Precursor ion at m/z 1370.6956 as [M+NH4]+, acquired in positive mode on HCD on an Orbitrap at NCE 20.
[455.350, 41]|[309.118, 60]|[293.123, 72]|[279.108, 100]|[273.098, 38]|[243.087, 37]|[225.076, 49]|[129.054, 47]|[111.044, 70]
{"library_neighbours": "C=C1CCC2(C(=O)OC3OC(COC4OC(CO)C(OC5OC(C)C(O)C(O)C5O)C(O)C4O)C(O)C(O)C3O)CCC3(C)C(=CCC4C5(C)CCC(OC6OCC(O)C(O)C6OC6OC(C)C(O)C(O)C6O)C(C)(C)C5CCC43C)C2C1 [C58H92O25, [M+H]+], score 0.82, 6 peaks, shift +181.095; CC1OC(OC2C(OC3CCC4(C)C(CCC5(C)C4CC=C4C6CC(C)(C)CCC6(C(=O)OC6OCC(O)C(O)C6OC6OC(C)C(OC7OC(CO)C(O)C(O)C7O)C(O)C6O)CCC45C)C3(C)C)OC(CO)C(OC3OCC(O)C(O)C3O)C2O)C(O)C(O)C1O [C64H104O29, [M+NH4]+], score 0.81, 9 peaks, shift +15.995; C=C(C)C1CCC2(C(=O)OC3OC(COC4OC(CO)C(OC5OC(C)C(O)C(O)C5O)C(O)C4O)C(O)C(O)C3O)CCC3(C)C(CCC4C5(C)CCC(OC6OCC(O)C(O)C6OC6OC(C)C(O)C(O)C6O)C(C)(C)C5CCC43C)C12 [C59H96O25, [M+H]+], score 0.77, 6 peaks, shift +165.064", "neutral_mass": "1352.6612", "formula": "C64H104O30", "fragments": "293.123 C12H21O8+, 279.108 C11H19O8+, 111.044 C6H7O2+", "smiles": "CC1OC(OC2C(OC3CCC4(C)C(CCC5(C)C4CC=C4C6CC(C)(C)CCC6(C(=O)OC6OCC(O)C(O)C6OC6OC(C)C(OC7OC(CO)C(O)C(O)C7O)C(O)C6O)C(O)CC45C)C3(C)C)OC(CO)C(OC3OCC(O)C(O)C3O)C2O)C(O)C(O)C1O", "name": "Helianthoside 2"}
